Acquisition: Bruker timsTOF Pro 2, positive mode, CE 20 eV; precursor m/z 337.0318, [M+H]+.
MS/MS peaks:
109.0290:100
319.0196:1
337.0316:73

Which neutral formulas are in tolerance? C12H13ClO9 (-0.9 ppm), C14H12N2O4S2 (+2.0 ppm), C16H6FN4O2P (+9.8 ppm); 120 CHNOPSFCl formulas within 10 ppm. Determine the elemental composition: C14H12N2O4S2. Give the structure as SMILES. Cc1ccc(C(=O)Nc2nc3ccc(S(C)(=O)=O)cc3s2)o1.
